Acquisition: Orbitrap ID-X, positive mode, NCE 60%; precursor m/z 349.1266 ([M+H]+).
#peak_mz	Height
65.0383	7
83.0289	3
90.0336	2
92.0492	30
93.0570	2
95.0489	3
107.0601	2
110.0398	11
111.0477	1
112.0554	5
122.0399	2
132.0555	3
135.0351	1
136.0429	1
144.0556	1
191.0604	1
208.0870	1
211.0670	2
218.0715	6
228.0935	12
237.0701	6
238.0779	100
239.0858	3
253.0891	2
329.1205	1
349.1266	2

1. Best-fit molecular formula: C20H14F2N4
2. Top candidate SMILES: Fc1ccc(Nc2nc3ccccc3nc2Nc2ccc(F)cc2)cc1
